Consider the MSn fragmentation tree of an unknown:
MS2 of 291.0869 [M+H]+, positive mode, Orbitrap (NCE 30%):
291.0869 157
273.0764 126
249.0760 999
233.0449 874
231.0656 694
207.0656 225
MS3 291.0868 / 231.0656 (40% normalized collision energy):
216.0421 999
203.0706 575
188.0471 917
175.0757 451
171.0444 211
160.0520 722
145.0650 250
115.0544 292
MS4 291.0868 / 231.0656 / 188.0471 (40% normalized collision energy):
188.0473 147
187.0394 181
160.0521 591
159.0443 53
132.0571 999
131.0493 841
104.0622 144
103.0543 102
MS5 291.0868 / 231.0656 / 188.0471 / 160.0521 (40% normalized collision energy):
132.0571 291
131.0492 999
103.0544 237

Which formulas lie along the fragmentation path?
C15H15O6+, minus C2H4O2 gives C13H11O4+, minus C2H3O gives C11H8O3+, minus CO gives C10H8O2+
formula: C15H14O6
class: Naphthopyranones
np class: Polyketides / Naphthalenes / Naphthalenes and derivatives
smiles: O(C)c1cc(O)cc2cc3c(c(O)c12)C(=O)CC(C)(O)O3
name: O8-Demethylfonsecin B
